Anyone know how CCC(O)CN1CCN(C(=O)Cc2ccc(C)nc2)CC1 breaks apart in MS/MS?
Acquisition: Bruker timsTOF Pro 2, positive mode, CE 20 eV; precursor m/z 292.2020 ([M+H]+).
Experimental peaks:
Dominant [above 30% of base peak]: m/z 159.1499 [C8H19N2O+]	171.1136 [C8H15N2O2+]	292.2024 [C16H26N3O2+]
Intermediate [5-30%]: m/z 126.1034	134.0610 [C8H8NO+]	141.1413 [C8H17N2+]	235.1454
Minor [below 5%]: m/z 223.1458	274.1886	278.1979
